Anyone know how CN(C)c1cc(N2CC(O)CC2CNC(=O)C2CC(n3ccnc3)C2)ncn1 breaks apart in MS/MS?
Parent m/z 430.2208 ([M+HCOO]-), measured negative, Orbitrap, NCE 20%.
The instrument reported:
44.998 [7]
366.205 [3] "C19H24N7O-"
384.215 [100] "C19H26N7O2-"
